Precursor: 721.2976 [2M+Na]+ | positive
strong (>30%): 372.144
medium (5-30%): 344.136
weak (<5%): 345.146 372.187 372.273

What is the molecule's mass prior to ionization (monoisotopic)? 349.1539. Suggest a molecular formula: C19H19N5O2. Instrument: Bruker timsTOF Pro 2. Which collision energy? 20 eV. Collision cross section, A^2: 264.6.
